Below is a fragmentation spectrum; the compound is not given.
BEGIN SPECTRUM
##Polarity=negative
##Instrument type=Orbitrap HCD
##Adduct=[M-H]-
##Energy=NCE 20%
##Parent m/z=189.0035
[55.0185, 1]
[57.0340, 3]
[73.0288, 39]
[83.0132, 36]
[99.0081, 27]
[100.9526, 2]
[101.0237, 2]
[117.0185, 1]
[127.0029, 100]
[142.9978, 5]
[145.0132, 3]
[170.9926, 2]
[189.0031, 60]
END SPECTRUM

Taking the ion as [M-H]-, the neutral mass is 189.0035 + 1.0073 = 190.0108 Da.
For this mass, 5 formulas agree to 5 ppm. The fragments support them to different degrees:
C4H8F2O4S -1.9 ppm, 83%
C6H6O7 -3.0 ppm, 99%
C7H7FO3S +4.1 ppm, 49%
Formula C6H6O7 matches the most product ion signal (-3.0 ppm, 4 rings plus double bonds).
How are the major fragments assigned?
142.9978 C5H3O5-, loss of formic acid (or H2O + CO) (CH2O2)
127.0029 C5H3O4-, loss of CH2O3
99.0081 C4H3O3-, loss of C2H2O4
83.0132 C4H3O2-, loss of C2H2O5
73.0288 C3H5O2-, loss of C3O5
57.0340 C3H5O-, loss of C3O6
Substructure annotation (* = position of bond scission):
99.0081 *C1OC(=O)CC1(*)O
Which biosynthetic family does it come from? Amino acids and Peptides; Small peptides; Aminoacids
Taxa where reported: Garcinia gummi-gutta, Garcinia cowa, Garcinia hanburyi
We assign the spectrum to Garcinia lactone, formula C6H6O7, SMILES O=C1CC(O)(C(=O)O)C(C(=O)O)O1.
